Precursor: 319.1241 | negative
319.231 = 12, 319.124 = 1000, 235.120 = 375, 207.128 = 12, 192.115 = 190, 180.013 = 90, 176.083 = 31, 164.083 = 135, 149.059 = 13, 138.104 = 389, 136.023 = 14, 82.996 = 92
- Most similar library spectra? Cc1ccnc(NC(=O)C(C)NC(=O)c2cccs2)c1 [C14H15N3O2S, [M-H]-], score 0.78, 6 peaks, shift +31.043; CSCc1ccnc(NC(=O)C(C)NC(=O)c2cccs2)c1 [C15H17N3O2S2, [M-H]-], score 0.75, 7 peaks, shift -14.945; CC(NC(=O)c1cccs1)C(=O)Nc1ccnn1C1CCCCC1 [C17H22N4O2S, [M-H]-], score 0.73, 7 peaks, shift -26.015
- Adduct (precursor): [M-H]-
- Molecular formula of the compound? C15H20N4O2S
- Note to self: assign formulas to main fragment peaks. 235.120 C11H15N4O2-; 192.115 C10H14N3O-; 138.104 C7H12N3-
- Elucidated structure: CC(NC(=O)c1cccs1)C(=O)Nc1cc(C(C)(C)C)n[nH]1
- MS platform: Bruker timsTOF Pro 2
- CE: 20/40/60 eV combined
- CCS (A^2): 185.0
